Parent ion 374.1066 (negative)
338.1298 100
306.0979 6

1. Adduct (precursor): [M+Cl]-
2. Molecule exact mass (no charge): 339.1372
3. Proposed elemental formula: C22H17N3O
4. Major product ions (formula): 338.1298 C22H16N3O-
5. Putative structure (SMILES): Cc1cccc(NC(=O)c2cc(-c3ccncc3)nc3ccccc23)c1
6. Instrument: Orbitrap ID-X
7. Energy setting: NCE 20%
